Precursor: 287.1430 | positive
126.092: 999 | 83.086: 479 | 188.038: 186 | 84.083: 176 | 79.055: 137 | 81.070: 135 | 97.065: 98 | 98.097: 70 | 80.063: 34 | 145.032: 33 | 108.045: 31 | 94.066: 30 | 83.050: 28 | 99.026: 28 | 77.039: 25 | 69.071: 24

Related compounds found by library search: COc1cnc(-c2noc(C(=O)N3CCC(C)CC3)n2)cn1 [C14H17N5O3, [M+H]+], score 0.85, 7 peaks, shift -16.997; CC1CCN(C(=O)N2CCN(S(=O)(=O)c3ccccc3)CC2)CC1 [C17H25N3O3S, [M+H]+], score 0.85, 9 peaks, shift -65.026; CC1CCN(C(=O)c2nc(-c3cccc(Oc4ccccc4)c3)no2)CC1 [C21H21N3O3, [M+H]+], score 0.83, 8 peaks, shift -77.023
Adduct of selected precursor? [M+H]+
Neutral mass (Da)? 286.1351
What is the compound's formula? C13H22N2O3S
Putative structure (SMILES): CC1CCN(C(=O)N2CC3CCS(=O)(=O)C3C2)CC1
Instrument: Bruker timsTOF Pro 2
CE: 40 eV
CCS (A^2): 163.8
